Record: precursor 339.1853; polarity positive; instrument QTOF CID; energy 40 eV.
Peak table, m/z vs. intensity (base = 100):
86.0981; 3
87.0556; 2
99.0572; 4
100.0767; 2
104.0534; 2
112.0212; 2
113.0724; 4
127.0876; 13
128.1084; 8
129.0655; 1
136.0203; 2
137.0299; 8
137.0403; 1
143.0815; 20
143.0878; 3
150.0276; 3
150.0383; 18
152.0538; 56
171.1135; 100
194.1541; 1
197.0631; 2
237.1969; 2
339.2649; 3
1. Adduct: [M+H]+
2. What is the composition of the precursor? C16H27N4O2S+
3. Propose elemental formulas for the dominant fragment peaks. 171.1135 C8H15N2O2+, 152.0538 C8H10NS+, 150.0383 C8H8NS+, 143.0815 C6H11N2O2+, 137.0299 C7H7NS+, 128.1084 C7H14NO+, 127.0876 C6H11N2O+, 99.0572 C4H7N2O+
4. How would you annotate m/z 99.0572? C4H7N2O+
5. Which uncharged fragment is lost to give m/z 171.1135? C8H12N2S
6. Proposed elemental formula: C16H26N4O2S
7. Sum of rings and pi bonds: 6
8. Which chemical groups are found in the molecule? tertiary amine; urea; thiazole
9. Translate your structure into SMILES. Cc1cnc(C(NC(=O)NCCN2CCCOCC2)C2CC2)s1
10. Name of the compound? 3-[cyclopropyl(5-methyl-1,3-thiazol-2-yl)methyl]-1-[2-(1,4-oxazepan-4-yl)ethyl]urea
